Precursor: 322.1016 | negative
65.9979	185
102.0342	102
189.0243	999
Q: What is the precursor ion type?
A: [M-H]-
Q: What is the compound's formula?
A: C18H17N3OS
Q: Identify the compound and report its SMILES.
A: Cc1ccc(C(=O)c2sc(NCc3ccccc3)nc2N)cc1
Q: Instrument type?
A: Orbitrap ID-X
Q: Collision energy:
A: NCE 60%
